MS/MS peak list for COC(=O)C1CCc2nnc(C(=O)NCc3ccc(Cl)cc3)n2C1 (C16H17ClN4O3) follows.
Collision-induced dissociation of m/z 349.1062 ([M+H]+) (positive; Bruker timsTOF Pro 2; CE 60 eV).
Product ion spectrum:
{"peak_mz": [78.035, 89.039, 95.061, 107.049, 120.057, 122.072, 125.016, 150.067],
 "height": [17, 9, 20, 13, 12, 90, 100, 19],
 "label": ["", "C7H5+", "", "", "", "C6H8N3+", "C7H6Cl+", "C7H8N3O+"]}
